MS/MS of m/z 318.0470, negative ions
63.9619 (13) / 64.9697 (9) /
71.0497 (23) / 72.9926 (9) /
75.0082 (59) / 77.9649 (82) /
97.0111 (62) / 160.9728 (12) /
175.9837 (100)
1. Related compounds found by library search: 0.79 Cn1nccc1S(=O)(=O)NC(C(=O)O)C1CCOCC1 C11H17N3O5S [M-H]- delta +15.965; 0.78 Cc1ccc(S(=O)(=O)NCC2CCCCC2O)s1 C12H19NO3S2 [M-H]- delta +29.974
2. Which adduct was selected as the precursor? [M-H]-
3. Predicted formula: C12H17NO5S2
4. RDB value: 5
5. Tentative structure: Cc1ccsc1S(=O)(=O)N1CCC(OCC(=O)O)CC1
6. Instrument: Orbitrap ID-X
7. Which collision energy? NCE 60
